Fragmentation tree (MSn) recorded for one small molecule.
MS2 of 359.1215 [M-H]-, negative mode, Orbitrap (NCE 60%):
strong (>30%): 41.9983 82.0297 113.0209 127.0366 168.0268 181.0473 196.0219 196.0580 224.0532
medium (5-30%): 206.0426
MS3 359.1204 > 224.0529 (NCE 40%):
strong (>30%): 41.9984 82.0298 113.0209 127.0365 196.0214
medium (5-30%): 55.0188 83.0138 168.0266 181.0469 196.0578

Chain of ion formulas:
C19H17F2N2O3- -(C8H9NO)-> C11H8F2NO2-
{"formula": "C19H18F2N2O3", "name": "N-[(3,5-difluorophenyl)methyl]-1-(4-methoxyphenyl)-5-oxopyrrolidine-3-carboxamide", "smiles": "COc1ccc(N2CC(C(=O)NCc3cc(F)cc(F)c3)CC2=O)cc1"}
